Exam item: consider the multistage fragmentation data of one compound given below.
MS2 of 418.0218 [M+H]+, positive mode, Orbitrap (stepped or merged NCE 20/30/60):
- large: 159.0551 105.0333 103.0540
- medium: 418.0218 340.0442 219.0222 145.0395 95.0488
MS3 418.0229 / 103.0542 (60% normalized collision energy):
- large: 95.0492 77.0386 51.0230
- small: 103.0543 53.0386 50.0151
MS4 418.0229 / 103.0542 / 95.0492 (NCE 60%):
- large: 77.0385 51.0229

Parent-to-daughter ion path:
C18H17BrN3O2S+, minus C10H10BrN3O2S gives C8H7+
Formula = C18H16BrN3O2S
Smiles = Cc1cc(Br)cc(C)c1NC(=O)Cn1nc(-c2ccccc2)oc1=S
